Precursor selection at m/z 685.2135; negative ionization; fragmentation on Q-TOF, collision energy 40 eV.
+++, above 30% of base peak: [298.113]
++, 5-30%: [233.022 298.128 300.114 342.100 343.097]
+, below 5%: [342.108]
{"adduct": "[2M-H]-", "formula": "C15H21NO6S", "rdbe": "6", "smiles": "C1OCCC12CCCN(S(=O)(=O)c1c(C)oc(C)c1C(=O)O)C2"}
